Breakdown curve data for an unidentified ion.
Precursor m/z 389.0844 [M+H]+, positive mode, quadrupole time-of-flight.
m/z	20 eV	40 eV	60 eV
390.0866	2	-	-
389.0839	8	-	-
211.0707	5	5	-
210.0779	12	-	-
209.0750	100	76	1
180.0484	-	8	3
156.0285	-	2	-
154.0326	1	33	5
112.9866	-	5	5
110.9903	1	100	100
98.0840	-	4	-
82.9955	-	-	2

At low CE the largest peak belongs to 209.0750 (C10H13N2OS+); by high CE, 110.9903 (C5H3OS+) is largest.
FORMULA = C18H17ClN4O2S
SMILES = O=C(c1cccs1)N1CCN(Cc2nnc(-c3ccccc3Cl)o2)CC1
